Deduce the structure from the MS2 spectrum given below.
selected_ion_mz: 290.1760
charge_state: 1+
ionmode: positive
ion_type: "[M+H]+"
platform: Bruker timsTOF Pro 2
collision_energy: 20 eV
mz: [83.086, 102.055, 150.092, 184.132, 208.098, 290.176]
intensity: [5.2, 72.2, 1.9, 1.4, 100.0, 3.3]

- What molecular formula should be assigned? C17H23NO3
- Functional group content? amide, benzene ring
- Connectivity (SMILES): O=C(COC1CCCCC1)N1CCOc2ccccc2C1
